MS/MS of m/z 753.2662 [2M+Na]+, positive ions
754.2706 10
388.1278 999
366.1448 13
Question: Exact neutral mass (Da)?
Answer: 365.1376
Question: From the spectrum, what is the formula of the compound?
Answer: C20H19N3O4
Question: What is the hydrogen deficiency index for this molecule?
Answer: 13
Question: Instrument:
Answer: Bruker timsTOF Pro 2
Question: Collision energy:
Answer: 20 eV
Question: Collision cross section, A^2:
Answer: 259.5
